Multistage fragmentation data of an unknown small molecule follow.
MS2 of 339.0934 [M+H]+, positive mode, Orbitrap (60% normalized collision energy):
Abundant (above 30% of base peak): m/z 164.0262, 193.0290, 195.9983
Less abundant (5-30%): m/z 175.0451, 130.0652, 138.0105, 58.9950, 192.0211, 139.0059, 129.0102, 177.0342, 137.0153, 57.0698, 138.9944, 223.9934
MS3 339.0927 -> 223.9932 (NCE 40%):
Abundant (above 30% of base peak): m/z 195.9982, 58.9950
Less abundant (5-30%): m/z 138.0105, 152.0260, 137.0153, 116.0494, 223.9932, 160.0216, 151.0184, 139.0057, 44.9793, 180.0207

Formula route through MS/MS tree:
C16H20ClN2O2S+ -(C6H13NO)-> C10H7ClNOS+
Candidate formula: C16H19ClN2O2S. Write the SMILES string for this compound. c1cc(-c2cc(CSCC(=O)NC(C)(C)C)on2)ccc1Cl.
